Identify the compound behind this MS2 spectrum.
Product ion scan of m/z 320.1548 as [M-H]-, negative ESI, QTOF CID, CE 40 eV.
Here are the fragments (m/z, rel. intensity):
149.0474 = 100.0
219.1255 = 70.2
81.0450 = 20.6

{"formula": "C15H23N5OS", "smiles": "CCC(CC)n1nc(C(=O)Nc2nnc(C(C)C)s2)cc1C"}
